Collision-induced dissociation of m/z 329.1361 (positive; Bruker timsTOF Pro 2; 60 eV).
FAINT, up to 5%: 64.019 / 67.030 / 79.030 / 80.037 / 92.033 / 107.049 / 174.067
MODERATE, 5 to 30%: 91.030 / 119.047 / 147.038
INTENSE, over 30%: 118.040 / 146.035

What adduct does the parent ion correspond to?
[M+H]+
MolecularFormula:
C15H16N6O3
Putative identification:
N-[(3S,4S)-4-[(1-methyl-1H-pyrazol-4-yl)oxy]oxolan-3-yl]pyrazolo[1,5-a]pyrazine-3-carboxamide
Structural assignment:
Cn1cc(OC2COCC2NC(=O)c2cnn3ccncc23)cn1
